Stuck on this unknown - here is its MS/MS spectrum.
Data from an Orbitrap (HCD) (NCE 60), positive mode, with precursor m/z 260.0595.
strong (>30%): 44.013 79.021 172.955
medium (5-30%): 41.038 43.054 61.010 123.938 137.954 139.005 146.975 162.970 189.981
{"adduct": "[M+H]+", "formula": "C12H15Cl2NO", "class": "Benzenoids > Benzene and substituted derivatives > Benzoic acids and derivatives", "smiles": "CCCC(C)NC(=O)c1ccc(Cl)c(Cl)c1"}
